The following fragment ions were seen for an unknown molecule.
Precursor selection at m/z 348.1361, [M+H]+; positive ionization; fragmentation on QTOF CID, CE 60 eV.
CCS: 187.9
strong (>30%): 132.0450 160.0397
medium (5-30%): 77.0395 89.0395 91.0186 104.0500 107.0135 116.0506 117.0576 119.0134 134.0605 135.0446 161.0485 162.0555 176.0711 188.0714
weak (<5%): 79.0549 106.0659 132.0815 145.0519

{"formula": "C17H18FN3O4", "groups": "ester, benzene ring", "smiles": "Cc1c(C(=O)OCC2CC(F)C2)nnn1-c1ccc2c(c1)OCCO2", "name": "(3-fluorocyclobutyl)methyl 1-(2,3-dihydro-1,4-benzodioxin-6-yl)-5-methyl-1H-1,2,3-triazole-4-carboxylate"}
